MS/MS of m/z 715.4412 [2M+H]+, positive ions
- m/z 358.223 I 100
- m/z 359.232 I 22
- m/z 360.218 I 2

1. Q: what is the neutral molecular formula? C19H27N5O2
2. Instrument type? Bruker timsTOF Pro 2
3. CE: 40 eV
